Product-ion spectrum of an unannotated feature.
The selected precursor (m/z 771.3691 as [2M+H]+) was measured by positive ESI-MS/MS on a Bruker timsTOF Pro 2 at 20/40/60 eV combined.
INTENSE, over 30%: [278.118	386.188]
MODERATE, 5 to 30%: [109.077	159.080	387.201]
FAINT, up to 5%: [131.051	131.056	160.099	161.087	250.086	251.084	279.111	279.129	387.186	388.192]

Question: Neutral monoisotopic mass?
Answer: 385.1790
Question: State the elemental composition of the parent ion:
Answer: C48H47N6O4+
Question: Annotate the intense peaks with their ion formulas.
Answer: 386.188 C24H24N3O2+, 278.118 C18H16NO2+, 159.080 C11H11O+, 109.077 C6H9N2+
Question: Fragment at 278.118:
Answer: C18H16NO2+
Question: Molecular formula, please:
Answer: C24H23N3O2
Question: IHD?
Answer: 15
Question: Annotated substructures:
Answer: amide; benzene ring; pyridine
Question: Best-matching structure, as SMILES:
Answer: O=C(Nc1ccccc1C(=O)NCc1cccnc1)c1ccc(C2CCC2)cc1
